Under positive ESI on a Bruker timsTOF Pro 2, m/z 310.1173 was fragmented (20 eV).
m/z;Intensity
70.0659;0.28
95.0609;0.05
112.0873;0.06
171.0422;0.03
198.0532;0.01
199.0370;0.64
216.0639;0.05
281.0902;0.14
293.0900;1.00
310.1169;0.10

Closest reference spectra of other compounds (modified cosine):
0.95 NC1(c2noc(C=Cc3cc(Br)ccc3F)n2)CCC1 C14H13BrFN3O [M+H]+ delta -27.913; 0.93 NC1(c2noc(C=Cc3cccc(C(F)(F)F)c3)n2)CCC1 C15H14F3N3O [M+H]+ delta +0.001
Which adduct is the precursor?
[M+H]+
What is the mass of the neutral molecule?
309.1089
Candidate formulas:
C13H19F3NO2P (-1.7 ppm), C15H14F3N3O (+3.6 ppm), C12H21ClFN3OS (+7.2 ppm), C11H21Cl2N5O (-7.4 ppm); 39 CHNOPSFCl formulas within 10 ppm
Identify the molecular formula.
C15H14F3N3O
Equivalents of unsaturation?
9
Report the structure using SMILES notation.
FC(F)(F)c1ccc(C=Cc2nc(C3(N)CCC3)no2)cc1
Identified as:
1-(5-{2-[4-(trifluoromethyl)phenyl]ethenyl}-1,2,4-oxadiazol-3-yl)cyclobutan-1-amine
